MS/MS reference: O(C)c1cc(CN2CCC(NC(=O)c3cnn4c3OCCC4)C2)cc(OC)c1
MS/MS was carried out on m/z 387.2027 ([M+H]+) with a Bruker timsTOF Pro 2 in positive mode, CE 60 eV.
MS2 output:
n|M/Z|intensity
1|77.039|62
2|91.055|107
3|108.058|22
4|121.065|94
5|123.019|999
6|151.051|478
7|151.076|275
